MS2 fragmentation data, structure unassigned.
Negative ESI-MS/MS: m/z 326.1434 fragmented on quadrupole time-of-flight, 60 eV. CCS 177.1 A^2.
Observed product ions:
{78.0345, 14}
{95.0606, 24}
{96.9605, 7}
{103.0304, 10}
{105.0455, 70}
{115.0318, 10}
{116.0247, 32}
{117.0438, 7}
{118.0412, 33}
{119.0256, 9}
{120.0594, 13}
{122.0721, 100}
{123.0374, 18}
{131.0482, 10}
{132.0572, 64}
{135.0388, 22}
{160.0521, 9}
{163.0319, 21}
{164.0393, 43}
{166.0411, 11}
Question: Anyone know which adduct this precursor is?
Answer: [M-H]-
Question: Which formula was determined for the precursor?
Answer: C14H18F2N5O2-
Question: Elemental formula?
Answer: C14H19F2N5O2
Question: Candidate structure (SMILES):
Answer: C(C)(C)(NC(C)=O)c1noc(Cc2c(C)nn(C(F)F)c2C)n1
Question: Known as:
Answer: N-[2-(5-{[1-(difluoromethyl)-3,5-dimethyl-1H-pyrazol-4-yl]methyl}-1,2,4-oxadiazol-3-yl)propan-2-yl]acetamide
